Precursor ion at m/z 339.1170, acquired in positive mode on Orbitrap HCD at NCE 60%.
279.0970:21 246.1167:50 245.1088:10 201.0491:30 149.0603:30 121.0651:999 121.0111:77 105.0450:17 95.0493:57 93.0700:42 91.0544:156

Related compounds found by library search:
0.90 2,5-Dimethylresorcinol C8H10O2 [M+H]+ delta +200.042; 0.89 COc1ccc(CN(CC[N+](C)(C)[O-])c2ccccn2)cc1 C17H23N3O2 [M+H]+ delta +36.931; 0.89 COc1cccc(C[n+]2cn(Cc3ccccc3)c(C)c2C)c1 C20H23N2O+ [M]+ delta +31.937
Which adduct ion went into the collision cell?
[M+H]+
Formula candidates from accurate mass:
C12H18N8S2 (+0.4 ppm), C16H16F6O (-2.4 ppm), C19H18N2O2S (+2.4 ppm); 41 CHNOPSFCl formulas within 5 ppm
Formula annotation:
C19H18N2O2S
Which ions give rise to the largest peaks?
201.0491 C11H9N2S+; 121.0651 C8H9O+; 121.0111 C7H5S+; 93.0700 C7H9+; 91.0544 C7H7+
What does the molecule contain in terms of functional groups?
ester, methoxy, nitrile, thioether, benzene ring, pyridine
Write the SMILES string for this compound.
c1c(C#N)c(SC(C(=O)OC)c2ccccc2)nc2c1CCCC2
